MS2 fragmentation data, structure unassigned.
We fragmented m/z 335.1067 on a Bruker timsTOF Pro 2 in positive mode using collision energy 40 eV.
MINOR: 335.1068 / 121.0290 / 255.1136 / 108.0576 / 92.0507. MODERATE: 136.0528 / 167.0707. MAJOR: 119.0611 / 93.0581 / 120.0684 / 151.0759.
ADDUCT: [M+H]+
FORMULA: C16H18N2O4S
GROUPS: methoxy, aniline nitrogen, sulfonamide, benzene ring, pyridine
NAME: 1-(4,5-dimethoxy-2-methylbenzenesulfonyl)-1H,2H,3H-pyrrolo[3,2-c]pyridine
SMILES: COc1cc(C)c(S(=O)(=O)N2CCc3cnccc32)cc1OC
